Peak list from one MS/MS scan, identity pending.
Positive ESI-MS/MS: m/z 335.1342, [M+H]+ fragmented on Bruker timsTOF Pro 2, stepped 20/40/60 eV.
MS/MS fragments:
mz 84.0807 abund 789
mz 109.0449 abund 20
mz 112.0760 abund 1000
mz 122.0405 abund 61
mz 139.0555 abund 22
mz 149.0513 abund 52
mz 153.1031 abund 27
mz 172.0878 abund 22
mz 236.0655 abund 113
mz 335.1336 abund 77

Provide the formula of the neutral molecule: C16H19FN4OS. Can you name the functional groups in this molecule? lactam; thioether; benzene ring; aryl fluoride. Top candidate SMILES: CCn1c(SCN2CCCCC2=O)nnc1-c1ccc(F)cc1. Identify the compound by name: 1-({[4-ethyl-5-(4-fluorophenyl)-4H-1,2,4-triazol-3-yl]sulfanyl}methyl)piperidin-2-one.
